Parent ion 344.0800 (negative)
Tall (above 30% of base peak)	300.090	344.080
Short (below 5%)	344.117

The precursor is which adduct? [M-H]-
Possible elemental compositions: C12H17Cl2N7O (+0.3 ppm), C15H20FNO3S2 (+1.2 ppm), C12H16ClF4N3O2 (+1.6 ppm), C17H16ClN3O3 (-2.2 ppm), C16H8FN9 (-4.0 ppm); 43 CHNOPSFCl formulas within 5 ppm
Molecular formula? C17H16ClN3O3
Parent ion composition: C17H15ClN3O3-
Annotated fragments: 300.090 C16H15ClN3O-
What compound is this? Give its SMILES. Cn1c(=O)n(C)c2cc(CNc3ccc(Cl)c(C(=O)O)c3)ccc21
MS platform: Orbitrap ID-X
CE: stepped or merged NCE 15/20/60
